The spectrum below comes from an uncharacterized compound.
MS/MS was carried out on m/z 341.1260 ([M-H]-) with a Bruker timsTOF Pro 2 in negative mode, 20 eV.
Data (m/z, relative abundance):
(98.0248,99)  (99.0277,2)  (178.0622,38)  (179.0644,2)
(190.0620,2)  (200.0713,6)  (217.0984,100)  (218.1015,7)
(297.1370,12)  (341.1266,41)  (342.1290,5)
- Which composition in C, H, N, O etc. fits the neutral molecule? C17H18N4O4
- Compound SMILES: Cc1ccc(N2CC(C(=O)Nc3ccn(CC(=O)O)n3)CC2=O)cc1
